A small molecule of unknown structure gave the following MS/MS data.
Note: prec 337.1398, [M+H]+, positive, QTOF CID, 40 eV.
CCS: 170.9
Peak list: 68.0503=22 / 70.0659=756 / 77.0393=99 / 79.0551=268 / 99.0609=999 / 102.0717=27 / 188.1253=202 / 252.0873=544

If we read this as [M+H]+, the neutral should be 337.1398 - 1.0073 = 336.1325 Da.
10 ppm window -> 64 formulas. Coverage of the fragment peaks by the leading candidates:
C12H16F4N6O +1.0 ppm, 100%
C14H22F2N2O3S +1.8 ppm, 100%
C15H15F3N6 +4.4 ppm, 100%
C12H19F3N6S -5.6 ppm, 100%
The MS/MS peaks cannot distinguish C14H22F2N2O3S from C15H15F3N6. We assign C14H22F2N2O3S (+1.8 ppm error, RDBE 4).
Peak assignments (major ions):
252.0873 C10H16F2NO2S+, loss of C4H7NO
99.0609 C6H8F+, loss of C8H15FN2O3S
70.0659 C4H8N+, loss of C10H15F2NO3S; pyrrolinium (proline/pyrrolidine immonium)
Output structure C(=O)(NC1CC1)C1CCCN1S(=O)(=O)CC1CCCC1(F)F, formula C14H22F2N2O3S.
